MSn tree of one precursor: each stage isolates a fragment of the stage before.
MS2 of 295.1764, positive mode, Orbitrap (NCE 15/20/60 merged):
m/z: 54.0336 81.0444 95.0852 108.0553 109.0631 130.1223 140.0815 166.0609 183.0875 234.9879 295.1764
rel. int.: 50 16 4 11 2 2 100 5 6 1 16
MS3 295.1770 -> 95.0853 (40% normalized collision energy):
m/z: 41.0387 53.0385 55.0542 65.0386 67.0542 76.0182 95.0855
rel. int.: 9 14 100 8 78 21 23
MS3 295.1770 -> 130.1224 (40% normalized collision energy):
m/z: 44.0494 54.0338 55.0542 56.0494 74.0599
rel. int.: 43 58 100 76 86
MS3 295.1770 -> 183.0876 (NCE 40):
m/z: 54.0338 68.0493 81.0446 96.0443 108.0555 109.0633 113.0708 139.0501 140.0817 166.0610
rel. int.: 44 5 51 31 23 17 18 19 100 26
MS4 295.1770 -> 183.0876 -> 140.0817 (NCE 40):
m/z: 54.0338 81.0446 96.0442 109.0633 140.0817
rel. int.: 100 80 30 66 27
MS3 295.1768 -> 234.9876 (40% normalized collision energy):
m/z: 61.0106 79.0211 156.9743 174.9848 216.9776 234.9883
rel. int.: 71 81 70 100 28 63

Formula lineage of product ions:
C14H23N4O3+ -(C7H12N4O3)-> C7H11+
C14H23N4O3+ -(C7H7N3O2)-> C7H16NO+
C14H23N4O3+ -(C7H12O)-> C7H11N4O2+ -(CHNO)-> C6H10N3O+
Which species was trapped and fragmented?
[M+H]+
Elemental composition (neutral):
C14H22N4O3
Name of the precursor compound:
1-(2,2-dimethyloxan-4-yl)-3-[6-(methoxymethyl)pyrimidin-4-yl]urea
Canonical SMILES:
COCc1cc(NC(=O)NC2CCOC(C)(C)C2)ncn1
